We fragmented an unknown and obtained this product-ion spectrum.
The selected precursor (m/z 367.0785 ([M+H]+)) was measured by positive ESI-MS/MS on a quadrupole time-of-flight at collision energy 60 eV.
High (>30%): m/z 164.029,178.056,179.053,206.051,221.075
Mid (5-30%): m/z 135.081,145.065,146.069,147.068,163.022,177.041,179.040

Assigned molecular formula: C16H18N2O4S2. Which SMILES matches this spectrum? COc1ccc(-c2nc(NC(=O)C3CCS(=O)(=O)C3)sc2C)cc1.
